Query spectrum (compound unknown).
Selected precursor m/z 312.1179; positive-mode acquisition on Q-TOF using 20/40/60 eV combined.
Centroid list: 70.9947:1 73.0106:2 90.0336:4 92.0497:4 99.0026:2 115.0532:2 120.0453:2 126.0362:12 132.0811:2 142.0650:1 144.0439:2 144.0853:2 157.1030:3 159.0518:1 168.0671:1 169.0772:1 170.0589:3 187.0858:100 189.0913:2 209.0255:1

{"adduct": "[M+H-H2O]+", "precursor_ion": "C17H18N3OS+", "fragments": "187.0858 C11H11N2O+; 126.0362 C6H8NS+; 90.0336 C6H4N+", "formula": "C17H19N3O2S", "groups": "amide, lactam, benzene ring, thiazole", "smiles": "Cc1cnc(C(C)NC(=O)c2ccccc2N2CCCC2=O)s1", "name": "N-[1-(5-methyl-1,3-thiazol-2-yl)ethyl]-2-(2-oxopyrrolidin-1-yl)benzamide"}
